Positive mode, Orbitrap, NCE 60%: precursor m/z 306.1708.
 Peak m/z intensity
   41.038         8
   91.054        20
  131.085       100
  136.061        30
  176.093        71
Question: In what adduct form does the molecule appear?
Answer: [M+H]+
Question: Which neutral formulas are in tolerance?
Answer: C10H23N7O2S (+0.4 ppm), C10H20F5N5 (-1.2 ppm), C18H19N5 (-1.7 ppm), C17H23NO4 (+2.7 ppm), C15H28FNS2 (-3.9 ppm); 7 CHNOPSFCl formulas within 5 ppm
Question: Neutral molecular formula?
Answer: C18H19N5
Question: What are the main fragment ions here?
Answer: 176.093 C8H10N5+, 136.061 C5H6N5+, 131.085 C10H11+, 91.054 C7H7+, 41.038 C3H5+
Question: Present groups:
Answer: benzene ring, imidazole, pyrimidine
Question: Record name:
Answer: 9-cyclopropyl-N-(1,2,3,4-tetrahydronaphthalen-1-yl)-9H-purin-6-amine
Question: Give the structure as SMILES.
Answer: c1ccc2c(c1)CCCC2Nc1ncnc2c1ncn2C1CC1
